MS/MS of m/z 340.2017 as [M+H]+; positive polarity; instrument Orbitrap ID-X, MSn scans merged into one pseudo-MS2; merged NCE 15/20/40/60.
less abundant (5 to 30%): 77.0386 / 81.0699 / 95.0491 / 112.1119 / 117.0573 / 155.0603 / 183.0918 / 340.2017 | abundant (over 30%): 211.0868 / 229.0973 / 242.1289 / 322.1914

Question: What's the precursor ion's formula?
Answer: C20H26N3O2+
Question: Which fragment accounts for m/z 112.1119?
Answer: C7H14N+
Question: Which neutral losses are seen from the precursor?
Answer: H2O (water) to 322.1914
Question: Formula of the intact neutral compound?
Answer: C20H25N3O2
Question: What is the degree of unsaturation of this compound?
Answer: 10
Question: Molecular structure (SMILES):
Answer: c1ccccc1-n1nc(C(=O)N(C)CC2(O)CCCC2)c2c1CCC2
